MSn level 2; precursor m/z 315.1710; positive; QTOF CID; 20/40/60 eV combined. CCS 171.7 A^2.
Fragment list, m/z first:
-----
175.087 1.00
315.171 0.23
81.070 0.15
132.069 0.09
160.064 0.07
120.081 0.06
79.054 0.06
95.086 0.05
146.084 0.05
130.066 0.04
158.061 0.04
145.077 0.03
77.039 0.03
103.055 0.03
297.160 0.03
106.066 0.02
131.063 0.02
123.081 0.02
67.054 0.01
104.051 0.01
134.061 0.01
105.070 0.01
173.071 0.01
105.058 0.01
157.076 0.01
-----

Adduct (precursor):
[M+H]+
Candidate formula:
C18H22N2O3
Proposed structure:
Cc1ccc(-c2ncco2)cc1NC1CCC(CC(=O)O)CC1
